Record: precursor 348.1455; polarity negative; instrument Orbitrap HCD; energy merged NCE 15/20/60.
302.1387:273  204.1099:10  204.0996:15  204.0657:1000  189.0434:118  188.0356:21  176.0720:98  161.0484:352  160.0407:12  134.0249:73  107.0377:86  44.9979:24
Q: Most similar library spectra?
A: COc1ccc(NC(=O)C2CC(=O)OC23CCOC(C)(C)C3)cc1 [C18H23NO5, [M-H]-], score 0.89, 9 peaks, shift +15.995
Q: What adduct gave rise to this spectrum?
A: [M+HCOO]-
Q: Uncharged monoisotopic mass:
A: 303.1471
Q: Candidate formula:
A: C17H21NO4
Q: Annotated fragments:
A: 302.1387 C17H20NO4-; 189.0434 C10H7NO3-; 161.0484 C9H7NO2-
Q: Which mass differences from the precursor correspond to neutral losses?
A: CH2O2 (formic acid from the adduct) to 302.1387
Q: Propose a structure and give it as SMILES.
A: COc1ccc(NC(=O)C2CC(=O)OC23CCCCC3)cc1
Q: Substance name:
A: N-(4-methoxyphenyl)-2-oxo-1-oxaspiro[4.5]decane-4-carboxamide
